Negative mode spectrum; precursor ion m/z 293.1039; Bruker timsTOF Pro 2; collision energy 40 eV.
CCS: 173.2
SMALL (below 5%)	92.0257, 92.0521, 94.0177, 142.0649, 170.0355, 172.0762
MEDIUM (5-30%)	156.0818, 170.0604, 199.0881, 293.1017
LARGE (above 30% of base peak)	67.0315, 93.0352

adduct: [M-H]-
precursor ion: C16H13N4O2-
formula: C16H14N4O2
rdbe: 12
smiles: O=C(NCc1ccnc(Oc2ccccc2)c1)c1cn[nH]c1
name: N-[(2-phenoxypyridin-4-yl)methyl]-1H-pyrazole-4-carboxamide
